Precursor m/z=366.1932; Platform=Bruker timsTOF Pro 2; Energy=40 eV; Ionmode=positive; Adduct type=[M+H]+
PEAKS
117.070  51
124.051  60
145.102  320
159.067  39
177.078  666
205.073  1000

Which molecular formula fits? C20H23N5O2. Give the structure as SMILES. n1c(CCC(=O)NCC2CCCc3ccccc32)[nH]c(=O)c2cnn(C)c12.
